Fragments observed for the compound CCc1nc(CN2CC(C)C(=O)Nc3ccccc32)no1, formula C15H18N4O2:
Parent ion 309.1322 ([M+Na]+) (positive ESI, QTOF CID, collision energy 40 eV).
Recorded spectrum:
119.0612   25 [C7H7N2+]; 133.0773   100 [C8H9N2+]; 133.0821   19; 185.1422   3 [C8H17N4O+]; 189.1045   15 [C11H13N2O+]
Ion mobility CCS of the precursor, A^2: 174.7
